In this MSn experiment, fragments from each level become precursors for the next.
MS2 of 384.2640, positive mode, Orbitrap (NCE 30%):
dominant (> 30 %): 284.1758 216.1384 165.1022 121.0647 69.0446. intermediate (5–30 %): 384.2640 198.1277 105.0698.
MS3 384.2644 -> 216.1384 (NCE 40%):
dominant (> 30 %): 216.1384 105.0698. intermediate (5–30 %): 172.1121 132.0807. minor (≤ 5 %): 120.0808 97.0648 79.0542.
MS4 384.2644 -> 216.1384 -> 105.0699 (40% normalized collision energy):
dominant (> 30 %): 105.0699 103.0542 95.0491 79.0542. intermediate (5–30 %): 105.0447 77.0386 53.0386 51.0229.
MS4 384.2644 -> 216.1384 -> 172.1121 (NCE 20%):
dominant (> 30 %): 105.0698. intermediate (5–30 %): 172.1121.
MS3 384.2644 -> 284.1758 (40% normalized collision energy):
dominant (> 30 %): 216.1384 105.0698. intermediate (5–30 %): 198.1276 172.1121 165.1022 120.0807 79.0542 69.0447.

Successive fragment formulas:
C23H34N3O2+ -(C9H16N2O)-> C14H18NO+ -(C6H9NO)-> C8H9+
C23H34N3O2+ -(C9H16N2O)-> C14H18NO+ -(C2H4O)-> C12H14N+
C23H34N3O2+ -(C6H12O)-> C17H22N3O+
1. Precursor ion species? [M+H]+
2. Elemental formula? C23H33N3O2
3. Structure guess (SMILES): OC1CC(Cn2cccn2)CC1NCc1ccccc1COC1CCCCC1
